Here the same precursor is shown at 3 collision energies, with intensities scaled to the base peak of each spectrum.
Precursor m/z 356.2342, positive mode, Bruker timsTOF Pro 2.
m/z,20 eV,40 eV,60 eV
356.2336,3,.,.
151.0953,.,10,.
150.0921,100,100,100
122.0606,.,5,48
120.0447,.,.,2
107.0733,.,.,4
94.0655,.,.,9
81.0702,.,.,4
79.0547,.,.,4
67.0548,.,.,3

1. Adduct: [M+H]+
2. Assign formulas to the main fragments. 150.0921 C9H12NO+, 122.0606 C7H8NO+
3. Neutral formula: C21H29N3O2
4. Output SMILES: CCN1CC(CN(C)C(=O)c2cc(C)n(CC)c2C)Oc2ccccc21
5. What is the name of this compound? 1-ethyl-N-[(4-ethyl-3,4-dihydro-2H-1,4-benzoxazin-2-yl)methyl]-N,2,5-trimethyl-1H-pyrrole-3-carboxamide
